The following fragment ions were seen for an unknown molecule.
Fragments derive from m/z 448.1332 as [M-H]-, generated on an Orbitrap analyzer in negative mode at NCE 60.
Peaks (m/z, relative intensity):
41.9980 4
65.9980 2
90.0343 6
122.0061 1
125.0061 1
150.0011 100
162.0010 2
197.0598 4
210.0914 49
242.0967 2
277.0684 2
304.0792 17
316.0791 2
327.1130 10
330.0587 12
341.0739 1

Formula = C24H23N3O4S
Smiles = CNC(=O)c1c(NC(=O)c2ccc(-c3ccccc3)cc2)sc2c1CCN(C(=O)OC)C2
